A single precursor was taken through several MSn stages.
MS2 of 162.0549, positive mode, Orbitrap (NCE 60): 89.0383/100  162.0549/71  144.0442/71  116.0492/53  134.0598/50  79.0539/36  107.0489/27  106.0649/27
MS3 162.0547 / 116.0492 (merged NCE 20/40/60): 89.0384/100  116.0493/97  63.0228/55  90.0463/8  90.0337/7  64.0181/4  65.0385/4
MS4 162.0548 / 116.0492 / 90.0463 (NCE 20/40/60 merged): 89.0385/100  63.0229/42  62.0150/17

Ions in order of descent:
C9H8NO2+, minus CH2O2 gives C8H6N+, minus CN gives C7H6+
{"adduct": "[M+H]+", "formula": "C9H7NO2", "class": "Organoheterocyclic compounds > Quinolines and derivatives", "name": "Jineol", "smiles": "Oc1cnc2c(O)cccc2c1", "main_family": "Scolopendridae"}
